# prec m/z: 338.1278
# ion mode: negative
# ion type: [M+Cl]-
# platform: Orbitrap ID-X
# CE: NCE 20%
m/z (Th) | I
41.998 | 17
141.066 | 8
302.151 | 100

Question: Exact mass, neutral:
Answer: 303.1583
Question: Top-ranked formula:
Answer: C16H21N3O3
Question: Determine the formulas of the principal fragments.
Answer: 302.151 C16H20N3O3-; 41.998 CNO-
Question: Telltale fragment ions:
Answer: 41.998 = cyanate
Question: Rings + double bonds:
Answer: 8
Question: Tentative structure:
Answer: CCCCC(=O)Nc1nonc1-c1ccc(OCC)c(C)c1
